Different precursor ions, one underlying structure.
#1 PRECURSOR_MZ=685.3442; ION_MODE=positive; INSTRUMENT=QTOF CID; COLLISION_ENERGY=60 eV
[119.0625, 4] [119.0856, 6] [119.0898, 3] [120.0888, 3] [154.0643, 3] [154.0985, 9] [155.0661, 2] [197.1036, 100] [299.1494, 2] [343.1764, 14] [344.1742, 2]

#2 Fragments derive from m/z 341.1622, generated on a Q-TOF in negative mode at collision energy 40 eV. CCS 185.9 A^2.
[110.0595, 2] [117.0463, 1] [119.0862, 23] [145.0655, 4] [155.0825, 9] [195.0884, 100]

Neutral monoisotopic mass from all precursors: 342.1685 from 685.3442 as [2M+H]+; 342.1695 from 341.1622 as [M-H]-.
Molecular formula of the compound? C18H22N4O3. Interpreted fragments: from the [M-H]- precursor, 195.0884 C8H11N4O2-; 145.0655 C10H9O-; 119.0862 C9H11-. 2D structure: Cc1ccc(C)c(CC(=O)N2CC3COCC3(c3nnc(N)o3)C2)c1.
